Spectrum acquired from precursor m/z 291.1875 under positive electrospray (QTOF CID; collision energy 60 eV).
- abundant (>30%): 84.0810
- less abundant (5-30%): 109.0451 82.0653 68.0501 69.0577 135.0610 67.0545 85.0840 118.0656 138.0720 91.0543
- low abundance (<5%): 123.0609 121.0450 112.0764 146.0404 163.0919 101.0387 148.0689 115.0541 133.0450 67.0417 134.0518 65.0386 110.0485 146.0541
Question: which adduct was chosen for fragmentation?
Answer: [M+H]+
Question: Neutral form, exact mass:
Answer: 290.1794
Question: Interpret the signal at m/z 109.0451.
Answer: C7H6F+
Question: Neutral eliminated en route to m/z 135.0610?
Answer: C8H16N2O
Question: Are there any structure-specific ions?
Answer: 109.0451 = fluorobenzyl; 91.0543 = benzyl/tropylium
Question: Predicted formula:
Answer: C17H23FN2O
Question: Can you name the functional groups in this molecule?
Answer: amide; secondary amine; benzene ring; pyrrolidine; aryl fluoride
Question: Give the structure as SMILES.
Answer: CC1CC(c2ccc(F)cc2)CN1C(=O)C1(C)CCNC1
